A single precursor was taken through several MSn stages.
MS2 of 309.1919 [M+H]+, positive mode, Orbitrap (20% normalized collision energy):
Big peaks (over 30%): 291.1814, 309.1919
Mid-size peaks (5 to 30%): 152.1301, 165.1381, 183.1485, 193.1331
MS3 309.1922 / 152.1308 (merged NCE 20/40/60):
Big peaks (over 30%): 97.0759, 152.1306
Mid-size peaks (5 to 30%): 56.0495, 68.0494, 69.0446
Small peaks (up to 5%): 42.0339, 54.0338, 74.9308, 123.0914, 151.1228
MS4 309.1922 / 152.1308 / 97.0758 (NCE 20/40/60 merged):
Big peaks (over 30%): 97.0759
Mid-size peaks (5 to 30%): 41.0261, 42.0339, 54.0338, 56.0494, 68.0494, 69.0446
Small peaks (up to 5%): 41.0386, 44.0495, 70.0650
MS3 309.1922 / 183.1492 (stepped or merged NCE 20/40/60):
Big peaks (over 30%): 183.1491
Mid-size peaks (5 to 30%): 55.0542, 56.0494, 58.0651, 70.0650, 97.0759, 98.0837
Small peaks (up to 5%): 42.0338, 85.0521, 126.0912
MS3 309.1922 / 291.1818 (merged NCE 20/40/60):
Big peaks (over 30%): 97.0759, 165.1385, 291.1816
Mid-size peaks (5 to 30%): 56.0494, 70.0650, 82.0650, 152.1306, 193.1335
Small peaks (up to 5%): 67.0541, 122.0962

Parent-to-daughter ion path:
C15H25N4O3+, minus C6H9N2O3 gives C9H16N2+, minus C4H7 gives C5H9N2+
C15H25N4O3+, minus C5H6N2O2 gives C10H19N2O+
C15H25N4O3+, minus H2O gives C15H23N4O2+
- Assigned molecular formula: C15H24N4O3
- SMILES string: Cc1cc(NC(=O)CN2CCN(CC(O)C3CC3)CC2)no1
